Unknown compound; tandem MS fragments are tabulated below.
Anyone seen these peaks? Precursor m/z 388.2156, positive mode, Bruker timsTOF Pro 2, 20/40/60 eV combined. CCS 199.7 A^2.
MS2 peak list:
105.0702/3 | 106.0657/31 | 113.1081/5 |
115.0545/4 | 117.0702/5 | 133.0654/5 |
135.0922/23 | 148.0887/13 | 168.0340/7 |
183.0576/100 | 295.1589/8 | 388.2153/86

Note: [M+H]+ assumed; M = 388.2156 - 1.0073 = 387.2083 Da.
Got 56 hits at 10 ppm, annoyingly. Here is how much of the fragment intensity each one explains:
C17H27F2N5O3 +0.3 ppm, 100%
C22H30ClN3O +1.5 ppm, 100%
C23H25N5O +6.2 ppm, 100%
In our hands C22H30ClN3O and C23H25N5O covered the product ions equally; we went with C22H30ClN3O (+1.5 ppm, RDBE 9).
Here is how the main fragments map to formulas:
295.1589 C16H24ClN2O+, loss of C6H7N
183.0576 C10H12ClO+, loss of C12H19N3
135.0922 C8H11N2+, loss of C14H20ClNO
117.0702 C9H9+, loss of C13H22ClN3O
106.0657 C7H8N+, loss of C15H23ClN2O
Annotated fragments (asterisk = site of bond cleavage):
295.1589 *CN1CCC(NC(C)c2cc(C)c(OC)c(Cl)c2)CC1
183.0576 *C(C)c1cc(C)c(OC)c(Cl)c1
106.0657 *CCc1ccncc1
Identified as COc1c(C)cc(C(C)NC2CCN(CCc3ccncc3)CC2)cc1Cl (molecular formula C22H30ClN3O).
